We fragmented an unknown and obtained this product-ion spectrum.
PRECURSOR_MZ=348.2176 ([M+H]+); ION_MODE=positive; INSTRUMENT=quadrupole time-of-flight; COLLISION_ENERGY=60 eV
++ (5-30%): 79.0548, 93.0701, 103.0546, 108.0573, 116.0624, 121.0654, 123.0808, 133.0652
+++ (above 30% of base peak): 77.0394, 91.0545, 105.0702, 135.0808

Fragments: 135.0808 C9H11O+; 105.0702 C8H9+; 91.0545 C7H7+; 79.0548 C6H7+; 77.0394 C6H5+
Formula: C20H29NO4
Groups: amide; alcohol; benzene ring
Smiles: Cc1ccc(C(C)C)c(OCC(=O)NC2CC(O)C23CCOCC3)c1
